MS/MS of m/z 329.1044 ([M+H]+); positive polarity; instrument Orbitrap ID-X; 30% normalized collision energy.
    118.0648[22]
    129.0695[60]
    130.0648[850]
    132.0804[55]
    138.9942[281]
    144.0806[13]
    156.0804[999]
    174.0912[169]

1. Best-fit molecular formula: C18H17ClN2O2
2. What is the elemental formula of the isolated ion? C18H18ClN2O2+
3. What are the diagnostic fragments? 130.0648 = indolylmethyl (quinolinium)
4. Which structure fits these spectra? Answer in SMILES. O=C(NC(CO)Cc1c[nH]c2ccccc12)c1ccc(Cl)cc1
